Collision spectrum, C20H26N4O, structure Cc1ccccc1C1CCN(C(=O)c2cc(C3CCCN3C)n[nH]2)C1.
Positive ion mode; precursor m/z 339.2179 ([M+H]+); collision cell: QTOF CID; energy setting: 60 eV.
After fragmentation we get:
[65.0383 84]|[77.0385 69]|[82.0649 66]|[84.0803 941]|[91.0541 407]|[92.0494 51]|[95.0239 229]|[103.0552 20]|[105.0695 143]|[115.0532 27]|[117.0701 55]|[118.0521 21]|[119.0489 23]|[129.0705 23]|[130.0784 96]|[135.0555 116]|[143.0856 23]|[145.1011 52]|[147.0554 999]|[178.0981 25]
